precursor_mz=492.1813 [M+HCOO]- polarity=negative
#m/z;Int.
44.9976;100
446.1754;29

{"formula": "C22H29N3O5S", "rdbe": "10", "smiles": "COc1cccc(OC)c1C(=O)NCCS(=O)(=O)N1CCN(Cc2ccccc2)CC1", "instrument": "Orbitrap ID-X", "collision_energy": "15% (normalized)"}
